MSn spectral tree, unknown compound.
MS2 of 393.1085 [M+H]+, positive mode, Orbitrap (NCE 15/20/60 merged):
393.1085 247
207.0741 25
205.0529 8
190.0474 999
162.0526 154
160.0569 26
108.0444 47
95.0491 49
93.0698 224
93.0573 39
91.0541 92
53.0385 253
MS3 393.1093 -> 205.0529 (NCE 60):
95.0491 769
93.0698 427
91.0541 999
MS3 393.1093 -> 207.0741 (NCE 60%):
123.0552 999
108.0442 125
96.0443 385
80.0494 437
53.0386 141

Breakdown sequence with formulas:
C16H20F3N2O4S+ -(C8H10O3S)-> C8H10F3N2O+
- Deduce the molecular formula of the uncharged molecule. C16H19F3N2O4S
- Top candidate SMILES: O=C(NCc1ccc(OCC(F)(F)F)nc1)C1CC12CCS(=O)(=O)CC2
